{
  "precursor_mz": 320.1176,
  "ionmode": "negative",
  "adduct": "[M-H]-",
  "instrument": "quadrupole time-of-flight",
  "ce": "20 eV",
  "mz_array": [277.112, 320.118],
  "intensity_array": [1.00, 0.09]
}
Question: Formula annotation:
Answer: C16H20ClN3O2
Question: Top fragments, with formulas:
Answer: 277.112 C15H18ClN2O-
Question: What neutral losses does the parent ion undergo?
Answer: CHNO (isocyanic acid) to 277.112
Question: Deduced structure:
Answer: NC(=O)N1CCC(NC(=O)C2(Cc3ccccc3Cl)CC2)C1
